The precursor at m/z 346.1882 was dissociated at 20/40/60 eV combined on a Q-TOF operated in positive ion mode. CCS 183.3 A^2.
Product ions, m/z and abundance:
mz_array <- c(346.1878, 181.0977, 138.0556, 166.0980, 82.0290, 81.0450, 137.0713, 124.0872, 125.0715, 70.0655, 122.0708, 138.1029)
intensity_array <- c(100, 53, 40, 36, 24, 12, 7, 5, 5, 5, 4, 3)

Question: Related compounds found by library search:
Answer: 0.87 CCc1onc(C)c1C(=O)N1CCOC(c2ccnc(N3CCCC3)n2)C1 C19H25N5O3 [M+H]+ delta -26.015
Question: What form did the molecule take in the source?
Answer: [M+H]+
Question: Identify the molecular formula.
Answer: C17H23N5O3
Question: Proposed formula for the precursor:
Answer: C17H24N5O3+
Question: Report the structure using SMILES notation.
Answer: CCc1onc(C)c1C(=O)N1CCOC(c2ccnc(N(C)C)n2)C1
Question: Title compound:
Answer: 4-[4-(5-ethyl-3-methyl-1,2-oxazole-4-carbonyl)morpholin-2-yl]-N,N-dimethylpyrimidin-2-amine
